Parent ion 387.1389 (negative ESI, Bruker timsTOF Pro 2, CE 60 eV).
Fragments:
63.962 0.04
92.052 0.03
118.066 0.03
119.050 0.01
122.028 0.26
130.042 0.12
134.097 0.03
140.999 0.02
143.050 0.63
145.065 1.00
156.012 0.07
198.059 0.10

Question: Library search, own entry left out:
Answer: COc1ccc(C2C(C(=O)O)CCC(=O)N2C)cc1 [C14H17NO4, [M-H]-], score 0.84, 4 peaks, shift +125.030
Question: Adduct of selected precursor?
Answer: [M-H]-
Question: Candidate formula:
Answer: C20H24N2O4S
Question: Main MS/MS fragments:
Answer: 145.065 C10H9O-; 130.042 C9H6O-; 122.028 C3H8NO2S-
Question: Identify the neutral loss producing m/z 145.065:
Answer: C10H14N2O3S
Question: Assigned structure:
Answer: CC(C)NS(=O)(=O)c1cccc(C(=O)NC2CCCc3c(O)cccc32)c1
